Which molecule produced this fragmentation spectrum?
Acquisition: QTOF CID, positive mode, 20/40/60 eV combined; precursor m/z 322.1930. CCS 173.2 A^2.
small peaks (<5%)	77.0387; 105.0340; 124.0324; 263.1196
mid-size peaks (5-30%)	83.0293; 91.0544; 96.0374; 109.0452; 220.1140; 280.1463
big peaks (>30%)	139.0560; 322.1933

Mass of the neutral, [M+H]+ basis: 322.1930 - 1.0073 = 321.1857 Da
Formula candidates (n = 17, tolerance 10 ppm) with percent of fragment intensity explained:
C10H24FN9S -0.7 ppm, 100%
C17H24FN3O2 +1.5 ppm, 100%
C12H25ClFN7 +4.1 ppm, 83%
C10H21F2N9O +6.3 ppm, 98%
C13H20FN9 +9.8 ppm, 94%
Peak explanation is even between C17H24FN3O2 and C10H24FN9S. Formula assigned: C17H24FN3O2 (+1.5 ppm, RDBE 7).
Identify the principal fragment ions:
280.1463 C14H19FN3O2+, loss of propene (C3H6)
139.0560 C8H8FO+, loss of C9H17N3O
109.0452 C7H6F+, loss of C10H19N3O2; fluorobenzyl
96.0374 C6H5F+, loss of C11H20N3O2
83.0293 C5H4F+, loss of C12H21N3O2
Substructure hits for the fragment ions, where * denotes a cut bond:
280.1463 *N1C(=O)NC2CN(Cc3cccc(OC)c3F)CCC21
139.0560 *Cc1cccc(OC)c1F
109.0452 *Cc1cccc(*)c1F
96.0374 *c1cccc(*)c1F
Correct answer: COc1cccc(CN2CCC3C(C2)NC(=O)N3C(C)C)c1F with formula C17H24FN3O2
